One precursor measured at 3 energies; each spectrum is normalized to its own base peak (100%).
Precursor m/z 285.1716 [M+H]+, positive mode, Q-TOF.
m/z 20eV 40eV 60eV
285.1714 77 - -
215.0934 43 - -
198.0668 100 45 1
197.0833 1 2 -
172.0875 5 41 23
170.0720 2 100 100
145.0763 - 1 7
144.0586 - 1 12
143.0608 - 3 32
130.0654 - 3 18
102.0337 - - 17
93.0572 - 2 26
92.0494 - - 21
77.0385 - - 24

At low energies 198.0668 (C11H8N3O+) dominates the spectrum; 170.0720 (C10H8N3+) does so at high energies.
Which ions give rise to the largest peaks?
215.0934 C11H11N4O+, 198.0668 C11H8N3O+, 172.0875 C10H10N3+, 170.0720 C10H8N3+, 143.0608 C9H7N2+, 130.0654 C9H8N+, 102.0337 C7H4N+, 93.0572 C6H7N+
Empirical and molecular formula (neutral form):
C16H20N4O
Best-matching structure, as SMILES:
CC(C)C(C)NC(=O)c1cccc(Nc2ncccn2)c1
